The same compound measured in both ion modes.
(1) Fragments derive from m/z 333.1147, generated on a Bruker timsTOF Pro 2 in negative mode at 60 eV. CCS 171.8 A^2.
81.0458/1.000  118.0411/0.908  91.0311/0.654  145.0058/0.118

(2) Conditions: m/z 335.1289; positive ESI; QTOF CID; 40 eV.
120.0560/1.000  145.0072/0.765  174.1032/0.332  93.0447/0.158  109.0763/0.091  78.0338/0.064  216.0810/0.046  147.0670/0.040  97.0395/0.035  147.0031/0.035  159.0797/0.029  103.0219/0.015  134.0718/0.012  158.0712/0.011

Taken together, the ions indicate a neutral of 334.1220 from 333.1147 as [M-H]-, 334.1216 from 335.1289 as [M+H]+.
Formula: C14H18N6O2S
Fragments: from the [M+H]+ precursor, 216.0810 C8H14N3O2S+, 174.1032 C10H12N3+, 147.0670 C7H7N4+, 145.0072 C4H5N2O2S+, 120.0560 C6H6N3+
Smiles: CC(C)C(NS(=O)(=O)c1cnn(C)c1)c1nnc2ccccn12
